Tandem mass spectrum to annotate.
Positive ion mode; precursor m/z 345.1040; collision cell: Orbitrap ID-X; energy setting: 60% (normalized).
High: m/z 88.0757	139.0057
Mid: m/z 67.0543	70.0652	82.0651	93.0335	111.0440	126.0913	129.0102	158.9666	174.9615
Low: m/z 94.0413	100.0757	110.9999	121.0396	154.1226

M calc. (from [M+H]+): 345.1040 - 1.0073 = 344.0967 Da
Mass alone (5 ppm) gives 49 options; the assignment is C15H21ClN2O3S, error +1.7 ppm, RDBE 6.
Top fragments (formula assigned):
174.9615 C6H4ClO2S+, loss of C9H18N2O
158.9666 C6H4ClOS+, loss of C9H18N2O2
154.1226 C9H16NO+, loss of C6H6ClNO2S
126.0913 C7H12NO+, loss of C8H10ClNO2S
93.0335 C6H5O+, loss of C9H17ClN2O2S
88.0757 C4H10NO+, loss of C11H12ClNO2S
82.0651 C5H8N+, loss of C10H14ClNO3S
70.0652 C4H8N+, loss of C11H14ClNO3S
67.0543 C5H7+, loss of C10H15ClN2O3S
The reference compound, O=S(=O)(NCC1(N2CCOCC2)CCC1)c1ccccc1Cl, has the formula C15H21ClN2O3S.
